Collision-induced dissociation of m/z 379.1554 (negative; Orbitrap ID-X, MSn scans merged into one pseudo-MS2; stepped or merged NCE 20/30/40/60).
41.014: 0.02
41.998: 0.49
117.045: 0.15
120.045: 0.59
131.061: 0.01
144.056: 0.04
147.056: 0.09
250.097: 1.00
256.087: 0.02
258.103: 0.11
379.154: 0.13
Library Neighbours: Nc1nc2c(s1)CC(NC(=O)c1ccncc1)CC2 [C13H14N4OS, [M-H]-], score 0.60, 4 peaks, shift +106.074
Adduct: [M-H]-
Candidate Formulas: C24H20N4O (-2.7 ppm), C17H25N4O4P (+3.5 ppm), C16H21FN6O4 (+4.9 ppm); 48 CHNOPSFCl formulas within 5 ppm
Formula: C24H20N4O
Precursor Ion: C24H19N4O-
Smiles: O=C(NC(Cc1c[nH]c2ccccc12)c1nc2ccccc2[nH]1)c1ccccc1
